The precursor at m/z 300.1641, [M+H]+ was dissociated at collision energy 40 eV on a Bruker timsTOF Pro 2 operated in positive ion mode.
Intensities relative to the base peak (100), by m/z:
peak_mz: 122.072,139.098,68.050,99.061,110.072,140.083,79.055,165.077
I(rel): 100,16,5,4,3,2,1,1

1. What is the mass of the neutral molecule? 299.1558
2. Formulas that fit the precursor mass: C13H19F2N5O (+3.5 ppm), C12H23F2NO5 (+8.0 ppm), C8H22FN7O2S (+9.5 ppm); 19 CHNOPSFCl formulas within 10 ppm
3. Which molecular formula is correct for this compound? C13H19F2N5O
4. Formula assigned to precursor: C13H20F2N5O+
5. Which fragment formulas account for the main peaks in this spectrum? 139.098 C6H11N4+; 99.061 C6H8F+; 68.050 C4H6N+
6. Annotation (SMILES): O=C(NCc1nc(C2CC2)n[nH]1)NC1CCC(F)(F)CC1
